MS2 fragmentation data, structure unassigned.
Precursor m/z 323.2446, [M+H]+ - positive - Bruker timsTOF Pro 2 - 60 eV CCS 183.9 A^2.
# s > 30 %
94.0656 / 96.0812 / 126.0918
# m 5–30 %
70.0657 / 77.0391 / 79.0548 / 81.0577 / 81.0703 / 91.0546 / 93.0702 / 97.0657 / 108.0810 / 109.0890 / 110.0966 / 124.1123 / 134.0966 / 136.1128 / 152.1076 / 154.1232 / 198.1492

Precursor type [M+H]+; M(neutral) = 323.2446 - 1.0073 = 322.2373 Da.
Filtering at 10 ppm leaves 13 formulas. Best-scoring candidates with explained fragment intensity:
C10H30N10S -0.7 ppm, 46%
C17H30N4O2 +1.4 ppm, 100%
C10H27FN10O +6.2 ppm, 63%
C13H26N10 +9.7 ppm, 75%
Second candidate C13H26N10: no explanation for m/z 198.1492. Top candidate C17H30N4O2: C11H20NO2+.
Best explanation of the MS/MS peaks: C17H30N4O2 (+1.4 ppm, RDBE 5).
Going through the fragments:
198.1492 C11H20NO2+, loss of C6H11N3
126.0918 C7H12NO+, loss of C10H19N3O
110.0966 C7H12N+, loss of C10H19N3O2
96.0812 C6H10N+, loss of C11H21N3O2
94.0656 C6H8N+, loss of C11H23N3O2
Annotation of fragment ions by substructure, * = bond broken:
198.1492 *CN1CCC2(CC1)C(O)CC2OCC
Formula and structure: C17H30N4O2; CCOC1CC(O)C12CCN(Cc1ncnn1C(C)(C)C)CC2
